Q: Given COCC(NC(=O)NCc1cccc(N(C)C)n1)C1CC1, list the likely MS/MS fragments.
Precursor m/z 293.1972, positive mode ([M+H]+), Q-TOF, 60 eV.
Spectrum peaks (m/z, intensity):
intense, > 30 %: 94.0650 [C6H8N+]	106.0652 [C7H8N+]
moderate, 5–30 %: 120.0683 [C7H8N2+]	135.0918 [C8H11N2+]	77.0386 [C6H5+]	92.0493 [C6H6N+]	79.0540 [C6H7+]	80.0494 [C5H6N+]	119.0606 [C7H7N2+]	91.0415 [C6H5N+]	65.0387 [C5H5+]
faint, ≤ 5 %: 108.0809	67.0544 [C5H7+]	79.0413 [C5H5N+]
